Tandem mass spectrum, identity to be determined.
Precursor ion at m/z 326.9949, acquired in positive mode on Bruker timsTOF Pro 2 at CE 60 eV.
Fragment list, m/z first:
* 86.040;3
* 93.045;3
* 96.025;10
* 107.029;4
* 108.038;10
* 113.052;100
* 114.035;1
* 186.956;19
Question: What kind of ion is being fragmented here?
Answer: [M+H]+
Question: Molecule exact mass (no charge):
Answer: 325.9866
Question: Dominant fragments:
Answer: 108.038 C7H5F+; 107.029 C7H4F+; 96.025 C5H3FN+
Question: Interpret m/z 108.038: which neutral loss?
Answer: C6H5BrFN2O
Question: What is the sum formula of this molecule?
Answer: C13H9BrF2N2O
Question: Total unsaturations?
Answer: 9
Question: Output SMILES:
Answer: O=C(Cc1ccc(Br)c(F)c1)Nc1ccncc1F
Question: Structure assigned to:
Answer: 2-(4-bromo-3-fluorophenyl)-N-(3-fluoropyridin-4-yl)acetamide
